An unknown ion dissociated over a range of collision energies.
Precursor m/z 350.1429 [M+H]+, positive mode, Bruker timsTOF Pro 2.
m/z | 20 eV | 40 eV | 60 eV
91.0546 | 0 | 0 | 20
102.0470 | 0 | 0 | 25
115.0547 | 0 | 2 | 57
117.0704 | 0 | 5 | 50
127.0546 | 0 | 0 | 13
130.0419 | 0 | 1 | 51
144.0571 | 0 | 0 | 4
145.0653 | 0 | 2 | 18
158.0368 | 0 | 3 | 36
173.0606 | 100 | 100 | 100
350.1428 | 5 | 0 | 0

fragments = 173.0606 C11H9O2+; 158.0368 C10H6O2+; 145.0653 C10H9O+; 130.0419 C9H6O+; 127.0546 C10H7+; 117.0704 C9H9+; 115.0547 C9H7+; 102.0470 C8H6+
formula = C18H23NO4S
smiles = CCc1oc2ccccc2c1C(=O)N(C)C1CCCC1S(C)(=O)=O
